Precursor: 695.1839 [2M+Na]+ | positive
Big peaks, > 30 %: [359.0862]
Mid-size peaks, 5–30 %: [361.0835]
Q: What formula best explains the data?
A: C16H20N2O2S2
Q: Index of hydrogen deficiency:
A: 8
Q: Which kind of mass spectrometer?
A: Bruker timsTOF Pro 2
Q: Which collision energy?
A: 40 eV
Q: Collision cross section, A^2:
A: 256.8
